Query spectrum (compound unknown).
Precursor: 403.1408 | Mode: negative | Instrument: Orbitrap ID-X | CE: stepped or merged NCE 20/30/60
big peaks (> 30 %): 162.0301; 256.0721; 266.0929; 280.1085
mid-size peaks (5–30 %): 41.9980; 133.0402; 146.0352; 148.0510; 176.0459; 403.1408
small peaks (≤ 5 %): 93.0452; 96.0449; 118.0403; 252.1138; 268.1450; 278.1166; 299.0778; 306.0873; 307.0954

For [M-H]- the neutral molecule weighs 403.1408 + 1.0073 = 404.1481.
The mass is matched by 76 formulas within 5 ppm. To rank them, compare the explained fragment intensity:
C12H18F2N10O4 +0.1 ppm, 100%
C22H20N4O4 -0.9 ppm, 100%
C13H22FN8O4P -1.2 ppm, 100%
Coverage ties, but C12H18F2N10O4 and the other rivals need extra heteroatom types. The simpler C22H20N4O4 is right (-0.9 ppm; RDBE 15).
Fragments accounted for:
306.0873 C17H12N3O3-, loss of C5H7NO
280.1085 C16H14N3O2-, loss of C6H5NO2
266.0929 C15H12N3O2-, loss of C7H7NO2
176.0459 C8H6N3O2-, loss of C14H13NO2
162.0301 C7H4N3O2-, loss of C15H15NO2
148.0510 C7H6N3O-, loss of C15H13NO3
146.0352 C7H4N3O-, loss of C15H15NO3
96.0449 C5H6NO-, loss of C17H13N3O3
41.9980 CNO-, loss of C21H19N3O3; cyanate
Substructure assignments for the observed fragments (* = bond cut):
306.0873 *C(=O)Cn1c(=O)n(CCc2ccccc2)c(=O)c2ncccc21
280.1085 *Cn1c(=O)n(CCc2ccccc2)c(=O)c2ncccc21
266.0929 *n1c(=O)n(CCc2ccccc2)c(=O)c2ncccc21
162.0301 *n1c(=O)c2ncccc2n(*)c1=O
Note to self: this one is c1cccc(CCn2c(=O)c3ncccc3n(CC(=O)NCc3ccco3)c2=O)c1, C22H20N4O4.
